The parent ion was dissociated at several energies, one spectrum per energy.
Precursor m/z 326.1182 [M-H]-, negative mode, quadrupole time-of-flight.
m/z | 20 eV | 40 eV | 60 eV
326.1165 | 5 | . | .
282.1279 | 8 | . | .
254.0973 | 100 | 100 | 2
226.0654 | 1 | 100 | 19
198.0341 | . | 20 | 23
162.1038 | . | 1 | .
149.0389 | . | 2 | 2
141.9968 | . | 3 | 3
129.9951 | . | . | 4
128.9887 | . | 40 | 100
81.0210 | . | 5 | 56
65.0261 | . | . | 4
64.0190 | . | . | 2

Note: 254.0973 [C11H16N3O2S-] is the top peak at low CE, replaced by 128.9887 [C4H3NO2S-] once the energy is high.
{"fragments": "254.0973 C11H16N3O2S-, 226.0654 C9H12N3O2S-, 128.9887 C4H3NO2S-", "formula": "C14H21N3O4S", "smiles": "CCn1cc(S(=O)(=O)N2CCN(C3CC3)CC2)cc1C(=O)O"}
